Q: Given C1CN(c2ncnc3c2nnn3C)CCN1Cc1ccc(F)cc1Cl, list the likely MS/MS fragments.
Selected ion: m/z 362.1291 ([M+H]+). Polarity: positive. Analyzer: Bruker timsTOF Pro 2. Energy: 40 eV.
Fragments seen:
177.0879 6
149.0823 4
143.0062 100
134.0595 8
107.0295 2
CCS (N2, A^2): 185.1
